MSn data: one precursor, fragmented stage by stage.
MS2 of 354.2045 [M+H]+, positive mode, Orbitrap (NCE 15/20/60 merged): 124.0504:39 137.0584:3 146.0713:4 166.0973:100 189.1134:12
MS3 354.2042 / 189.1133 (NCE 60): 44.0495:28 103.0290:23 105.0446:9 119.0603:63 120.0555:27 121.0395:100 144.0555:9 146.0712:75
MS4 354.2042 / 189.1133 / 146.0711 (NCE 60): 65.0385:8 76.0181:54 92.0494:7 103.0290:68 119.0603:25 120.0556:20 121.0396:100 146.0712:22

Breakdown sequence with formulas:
C18H24N7O+, minus C8H11N3O gives C10H13N4+, minus C2H5N gives C8H8N3+
- From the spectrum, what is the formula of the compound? C18H23N7O
- Resolved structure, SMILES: CCCc1cc(NC(=O)N2CCN(c3ccc(C#N)cn3)CC2)n(C)n1
